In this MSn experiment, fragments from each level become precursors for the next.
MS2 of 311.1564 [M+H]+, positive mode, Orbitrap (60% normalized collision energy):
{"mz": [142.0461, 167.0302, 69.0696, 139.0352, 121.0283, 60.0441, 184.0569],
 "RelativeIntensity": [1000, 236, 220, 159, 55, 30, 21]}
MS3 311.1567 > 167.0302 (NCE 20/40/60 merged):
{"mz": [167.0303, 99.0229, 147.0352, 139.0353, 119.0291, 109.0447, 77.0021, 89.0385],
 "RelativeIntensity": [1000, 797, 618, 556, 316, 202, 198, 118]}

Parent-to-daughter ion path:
C16H21F2N2O2+ -(C7H16N2O)-> C9H5F2O+
{"formula": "C16H20F2N2O2", "smiles": "CC(=O)NC(CC(=O)NC1CCCC1)c1c(F)cccc1F"}
